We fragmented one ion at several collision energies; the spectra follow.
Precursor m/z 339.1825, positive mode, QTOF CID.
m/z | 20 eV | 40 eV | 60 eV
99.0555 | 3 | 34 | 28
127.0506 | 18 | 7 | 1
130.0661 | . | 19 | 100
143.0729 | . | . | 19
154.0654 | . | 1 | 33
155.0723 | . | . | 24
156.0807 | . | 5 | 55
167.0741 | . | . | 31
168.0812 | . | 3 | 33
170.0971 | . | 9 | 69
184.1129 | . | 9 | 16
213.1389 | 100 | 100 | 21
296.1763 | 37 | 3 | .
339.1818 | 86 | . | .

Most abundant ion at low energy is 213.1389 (C14H17N2+); at high energy it is 130.0661 (C9H8N+).
Adduct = [M+H]+
Fragments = 296.1763 C18H22N3O+; 213.1389 C14H17N2+; 184.1129 C13H14N+; 170.0971 C12H12N+; 168.0812 C12H10N+; 167.0741 C12H9N+; 156.0807 C11H10N+; 155.0723 C11H9N+
Formula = C19H22N4O2
Smiles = NC(=O)NC1(C(=O)N2CCC(c3ccnc4ccccc34)CC2)CC1
